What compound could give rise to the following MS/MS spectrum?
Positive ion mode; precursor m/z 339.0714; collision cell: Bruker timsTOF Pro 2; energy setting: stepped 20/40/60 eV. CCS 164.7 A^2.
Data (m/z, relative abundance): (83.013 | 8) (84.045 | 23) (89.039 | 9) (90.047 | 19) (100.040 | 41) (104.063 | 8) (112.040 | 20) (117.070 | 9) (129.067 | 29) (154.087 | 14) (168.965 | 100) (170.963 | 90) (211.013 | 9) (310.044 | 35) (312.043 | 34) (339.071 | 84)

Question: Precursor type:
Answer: [M+H]+
Question: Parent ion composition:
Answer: C15H20BrN2O2+
Question: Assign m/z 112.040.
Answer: C5H6NO2+
Question: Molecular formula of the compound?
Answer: C15H19BrN2O2
Question: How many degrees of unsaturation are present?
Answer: 7
Question: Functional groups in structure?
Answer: amide, lactam, benzene ring, aryl bromide
Question: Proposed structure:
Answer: CC(C)(CNC(=O)C1CNC(=O)C1)c1cccc(Br)c1
